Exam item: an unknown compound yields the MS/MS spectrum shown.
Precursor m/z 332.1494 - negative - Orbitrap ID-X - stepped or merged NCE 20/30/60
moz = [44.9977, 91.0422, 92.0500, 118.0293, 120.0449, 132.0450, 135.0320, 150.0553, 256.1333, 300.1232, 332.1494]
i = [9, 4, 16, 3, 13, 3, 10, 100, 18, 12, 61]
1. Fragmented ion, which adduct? [M-H]-
2. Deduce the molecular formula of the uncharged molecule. C18H23NO5
3. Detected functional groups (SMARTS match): carboxylic acid, ester, amide, methoxy, benzene ring
4. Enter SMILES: COC(=O)c1ccccc1NC(=O)C1CCC(C)(C(=O)O)C1(C)C
